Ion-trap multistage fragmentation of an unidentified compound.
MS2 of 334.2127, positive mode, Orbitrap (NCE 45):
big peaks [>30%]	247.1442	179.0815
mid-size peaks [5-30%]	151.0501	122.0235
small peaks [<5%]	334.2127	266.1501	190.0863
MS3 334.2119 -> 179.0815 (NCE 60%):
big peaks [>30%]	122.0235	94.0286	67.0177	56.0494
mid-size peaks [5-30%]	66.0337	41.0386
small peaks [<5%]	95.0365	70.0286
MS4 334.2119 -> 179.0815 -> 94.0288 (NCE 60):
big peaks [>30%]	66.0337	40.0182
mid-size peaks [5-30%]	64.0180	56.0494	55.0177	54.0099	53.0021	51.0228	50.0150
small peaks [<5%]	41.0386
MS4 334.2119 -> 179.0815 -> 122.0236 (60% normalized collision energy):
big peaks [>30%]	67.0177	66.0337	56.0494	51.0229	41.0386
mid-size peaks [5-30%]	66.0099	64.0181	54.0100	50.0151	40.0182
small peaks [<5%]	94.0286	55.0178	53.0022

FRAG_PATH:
C18H28N3O3+ -(C9H17NO)-> C9H11N2O2+ -(C4H7NO)-> C5H4NO+
C18H28N3O3+ -(C9H17NO)-> C9H11N2O2+ -(C3H7N)-> C6H4NO2+
{"adduct": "[M+H]+", "formula": "C18H27N3O3", "smiles": "O=C(NCCCN1CCOCC1)c1ccnc(OC2CCCC2)c1"}
